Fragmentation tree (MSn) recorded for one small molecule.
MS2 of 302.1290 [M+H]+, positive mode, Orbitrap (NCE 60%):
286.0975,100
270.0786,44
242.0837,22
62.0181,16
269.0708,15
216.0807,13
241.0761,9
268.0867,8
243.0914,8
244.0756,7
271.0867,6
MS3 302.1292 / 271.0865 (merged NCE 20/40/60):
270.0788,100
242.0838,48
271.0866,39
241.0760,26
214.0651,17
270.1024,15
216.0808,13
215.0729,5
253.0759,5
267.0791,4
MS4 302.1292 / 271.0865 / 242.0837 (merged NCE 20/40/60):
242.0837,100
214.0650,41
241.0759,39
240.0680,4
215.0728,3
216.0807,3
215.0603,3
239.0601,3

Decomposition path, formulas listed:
C19H16N3O+, minus CH5N gives C18H11N2O+, minus CHO gives C17H10N2+
Question: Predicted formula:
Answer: C19H15N3O
Question: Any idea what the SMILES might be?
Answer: COc1nc(N)c(C#N)c(-c2ccccc2)c1-c1ccccc1
